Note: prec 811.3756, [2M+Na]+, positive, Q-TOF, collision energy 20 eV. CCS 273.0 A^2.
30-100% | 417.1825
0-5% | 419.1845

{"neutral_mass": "394.1926", "formula": "C20H30N2O4S"}
